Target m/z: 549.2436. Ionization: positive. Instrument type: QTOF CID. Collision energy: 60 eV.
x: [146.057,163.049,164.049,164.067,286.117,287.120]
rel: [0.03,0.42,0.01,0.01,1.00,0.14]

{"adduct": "[2M+Na]+", "formula": "C13H17N3O3", "precursor_ion": "C26H34N6NaO6+", "smiles": "Cc1cnn(CC(=O)N2C3CCC2C(C(=O)O)C3)c1", "name": "7-[2-(4-methyl-1H-pyrazol-1-yl)acetyl]-7-azabicyclo[2.2.1]heptane-2-carboxylic acid"}
